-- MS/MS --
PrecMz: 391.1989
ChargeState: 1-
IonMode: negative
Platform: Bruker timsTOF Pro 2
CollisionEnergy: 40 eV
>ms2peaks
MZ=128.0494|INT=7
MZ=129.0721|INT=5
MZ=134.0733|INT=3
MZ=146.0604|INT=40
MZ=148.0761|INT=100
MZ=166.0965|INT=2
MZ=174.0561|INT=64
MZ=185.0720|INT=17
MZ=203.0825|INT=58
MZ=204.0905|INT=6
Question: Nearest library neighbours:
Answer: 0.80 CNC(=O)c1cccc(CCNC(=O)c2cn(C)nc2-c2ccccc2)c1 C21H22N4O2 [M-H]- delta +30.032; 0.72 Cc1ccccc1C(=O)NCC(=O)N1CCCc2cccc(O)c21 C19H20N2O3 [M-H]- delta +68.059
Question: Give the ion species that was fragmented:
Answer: [M+HCOO]-
Question: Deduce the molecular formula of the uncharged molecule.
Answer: C18H26N4O3
Question: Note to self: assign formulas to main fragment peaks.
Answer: 203.0825 C11H11N2O2-, 185.0720 C11H9N2O-, 174.0561 C10H8NO2-, 148.0761 C9H10NO-, 146.0604 C9H8NO-
Question: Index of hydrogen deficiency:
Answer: 8
Question: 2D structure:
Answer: CNC(=O)c1cccc(CCNC(=O)N2CCN3CCOCC3C2)c1
